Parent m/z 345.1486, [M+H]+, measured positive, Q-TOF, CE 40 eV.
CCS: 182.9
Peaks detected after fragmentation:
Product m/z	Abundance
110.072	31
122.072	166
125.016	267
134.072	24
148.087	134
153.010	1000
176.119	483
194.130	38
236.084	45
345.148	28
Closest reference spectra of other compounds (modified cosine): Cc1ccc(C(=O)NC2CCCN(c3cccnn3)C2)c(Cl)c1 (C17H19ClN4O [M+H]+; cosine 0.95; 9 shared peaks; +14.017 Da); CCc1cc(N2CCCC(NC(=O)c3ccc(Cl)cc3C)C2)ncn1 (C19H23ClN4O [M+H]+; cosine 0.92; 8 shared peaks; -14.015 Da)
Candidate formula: C18H21ClN4O
Identify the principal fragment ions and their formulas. 176.119 C10H14N3+, 153.010 C8H6ClO+, 148.087 C8H10N3+, 125.016 C7H6Cl+, 122.072 C6H8N3+
Which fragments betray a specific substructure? 125.016 = chlorobenzyl
Output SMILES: N(C(=O)c1cccc(Cl)c1C)C1CCCN(c2ccc(C)nn2)C1
